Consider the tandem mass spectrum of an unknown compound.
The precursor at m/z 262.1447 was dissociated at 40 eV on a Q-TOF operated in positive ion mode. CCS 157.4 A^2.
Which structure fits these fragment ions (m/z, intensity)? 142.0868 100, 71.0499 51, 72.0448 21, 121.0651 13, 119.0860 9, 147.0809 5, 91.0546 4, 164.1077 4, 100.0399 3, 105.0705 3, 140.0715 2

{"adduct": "[M+H]+", "fragments": "142.0868 C7H12NO2+; 72.0448 C3H6NO+; 71.0499 C4H7O+", "formula": "C15H19NO3", "smiles": "Cc1ccc2c(c1)CN(C(=O)C1CCCO1)CCO2"}
